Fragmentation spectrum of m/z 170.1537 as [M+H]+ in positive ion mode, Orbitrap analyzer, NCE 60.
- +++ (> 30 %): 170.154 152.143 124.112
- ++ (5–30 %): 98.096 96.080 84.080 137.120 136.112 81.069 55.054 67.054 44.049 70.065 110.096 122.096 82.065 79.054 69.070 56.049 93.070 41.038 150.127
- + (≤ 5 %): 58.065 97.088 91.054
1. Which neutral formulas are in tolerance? C10H19NO (-1.4 ppm)
2. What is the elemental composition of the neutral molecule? C10H19NO
3. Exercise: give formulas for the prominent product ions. 152.143 C10H18N+; 124.112 C8H14N+; 98.096 C6H12N+
4. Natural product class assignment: Alkaloids / Lysine alkaloids
5. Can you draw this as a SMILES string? OCC1CCCN2CCCCC12
6. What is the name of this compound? Lupinine
7. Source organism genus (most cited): Lupinus
